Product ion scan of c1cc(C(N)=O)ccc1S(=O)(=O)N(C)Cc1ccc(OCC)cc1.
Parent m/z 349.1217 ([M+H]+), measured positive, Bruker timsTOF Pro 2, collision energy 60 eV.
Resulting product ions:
Intense (over 30%):
103.0186 [C7H3O+]; 107.0497 [C7H7O+]
Moderate (5 to 30%):
75.0234 [C6H3+]; 77.0398 [C6H5+]; 92.0491 [C6H6N+]; 120.0442 [C7H6NO+]
Faint (up to 5%):
65.0373 [C5H5+]; 74.0143 [C6H2+]; 79.0550 [C6H7+]
CCS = 172.5
